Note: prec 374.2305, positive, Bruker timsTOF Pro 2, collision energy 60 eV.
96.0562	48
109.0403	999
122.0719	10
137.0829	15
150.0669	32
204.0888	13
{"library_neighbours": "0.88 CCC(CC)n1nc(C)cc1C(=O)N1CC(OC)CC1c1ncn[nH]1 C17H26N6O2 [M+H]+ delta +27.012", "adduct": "[M+H]+", "formula": "C18H27N7O2", "smiles": "CCC(CC)n1nc(C(=O)N2Cc3nnc(C)n3CC2C(=O)NC)cc1C"}
